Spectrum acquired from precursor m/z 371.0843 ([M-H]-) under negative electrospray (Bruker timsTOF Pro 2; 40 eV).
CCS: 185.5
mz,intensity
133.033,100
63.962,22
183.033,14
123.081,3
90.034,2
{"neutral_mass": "372.0911", "fragments": "183.033 C8H8ClN2O-; 133.033 C5H9O2S-; 63.962 O2S-", "formula": "C16H21ClN2O4S", "groups": "amide; benzene ring; aryl chloride", "smiles": "CNC(=O)c1ccc(Cl)c(NC(=O)CCS(=O)(=O)C2CCCC2)c1"}
